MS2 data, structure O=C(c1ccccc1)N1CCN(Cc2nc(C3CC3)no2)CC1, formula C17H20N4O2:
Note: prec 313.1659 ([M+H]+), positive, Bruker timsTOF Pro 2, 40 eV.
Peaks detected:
77.0393 : 0.12 (C6H5+) | 105.0343 : 1.00 (C7H5O+) | 148.0767 : 0.14 (C9H10NO+) | 174.0922 : 0.05 (C11H12NO+) | 203.1190 : 0.19 (C12H15N2O+)
Collision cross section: 181.0
